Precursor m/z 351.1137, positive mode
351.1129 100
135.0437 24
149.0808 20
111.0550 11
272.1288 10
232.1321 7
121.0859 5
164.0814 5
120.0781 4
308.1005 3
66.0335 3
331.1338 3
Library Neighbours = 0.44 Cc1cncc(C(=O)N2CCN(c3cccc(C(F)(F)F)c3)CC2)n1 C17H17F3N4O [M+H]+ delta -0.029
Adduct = [M+Na]+
Neutral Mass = 328.1257
Candidate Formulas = C9H22FN6O2PS (-0.6 ppm), C16H14F2N6 (-1.0 ppm), C15H24ClF3S (+1.7 ppm), C14H23ClF2O4 (-2.5 ppm), C15H21FN2O3S (-3.7 ppm); 27 CHNOPSFCl formulas within 5 ppm
Formula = C15H21FN2O3S
Fragments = 272.1288 C14H18FN2NaO+; 149.0808 C7H12NNaO+; 120.0781 C6H11NNa+
Rdbe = 6
Smiles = c1cc(F)cc(N(CC(=O)N2CCC(C)CC2)S(C)(=O)=O)c1
Instrument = Orbitrap ID-X
Collision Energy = NCE 20/45/60 merged
